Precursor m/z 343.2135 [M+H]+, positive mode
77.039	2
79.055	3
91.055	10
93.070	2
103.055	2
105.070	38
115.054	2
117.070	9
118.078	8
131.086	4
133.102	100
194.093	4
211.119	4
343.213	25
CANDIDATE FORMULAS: C13H32Cl2N6 (-1.0 ppm), C19H26N4O2 (+1.9 ppm), C16H30N4O2S (-8.0 ppm); 35 CHNOPSFCl formulas within 10 ppm
FORMULA: C19H26N4O2
SMILES: CC(C)c1ccc(CN2CCN(c3cc(=O)n(C)c(=O)[nH]3)CC2)cc1
INSTRUMENT: Bruker timsTOF Pro 2
COLLISION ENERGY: stepped 20/40/60 eV
CCS: 197.0
